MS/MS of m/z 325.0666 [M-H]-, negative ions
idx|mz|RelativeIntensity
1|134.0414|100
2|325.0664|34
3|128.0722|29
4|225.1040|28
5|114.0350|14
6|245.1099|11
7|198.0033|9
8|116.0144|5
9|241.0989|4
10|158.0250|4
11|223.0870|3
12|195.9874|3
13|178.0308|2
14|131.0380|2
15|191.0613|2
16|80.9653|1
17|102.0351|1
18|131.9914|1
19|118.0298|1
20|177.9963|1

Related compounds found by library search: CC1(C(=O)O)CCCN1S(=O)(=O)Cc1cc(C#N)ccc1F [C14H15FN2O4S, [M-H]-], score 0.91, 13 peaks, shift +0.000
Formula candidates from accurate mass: C14H15FN2O4S (+0.7 ppm), C15H19O4PS (-0.9 ppm), C17H14N2O3S (+4.2 ppm), C16H17Cl2FN2 (-4.3 ppm), C10H17ClFN4O3P (+8.6 ppm); 85 CHNOPSFCl formulas within 10 ppm
Which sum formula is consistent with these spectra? C14H15FN2O4S
Enter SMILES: CC1CCC(C(=O)O)N1S(=O)(=O)Cc1cc(C#N)ccc1F
Name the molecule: rac-(2R,5R)-1-[(5-cyano-2-fluorophenyl)methanesulfonyl]-5-methylpyrrolidine-2-carboxylic acid
Instrument: Bruker timsTOF Pro 2
Collision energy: stepped 20/40/60 eV
CCS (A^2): 167.1
